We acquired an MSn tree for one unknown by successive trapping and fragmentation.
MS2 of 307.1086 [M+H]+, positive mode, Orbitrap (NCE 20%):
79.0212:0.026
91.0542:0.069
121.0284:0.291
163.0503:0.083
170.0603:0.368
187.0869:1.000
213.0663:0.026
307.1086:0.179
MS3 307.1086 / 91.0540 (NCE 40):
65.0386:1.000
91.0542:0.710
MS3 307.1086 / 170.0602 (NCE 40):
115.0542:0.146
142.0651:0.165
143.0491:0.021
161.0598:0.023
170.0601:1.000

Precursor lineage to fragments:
C18H15N2O3+, minus C7H7NO2 gives C11H8NO+
1. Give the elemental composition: C18H14N2O3
2. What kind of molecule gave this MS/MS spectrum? Benzenoids > Naphthalenes > Naphthols and derivatives
3. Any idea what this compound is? HNASH
4. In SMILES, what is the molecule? O=C(NN=Cc1c(O)ccc2ccccc12)c1ccccc1O
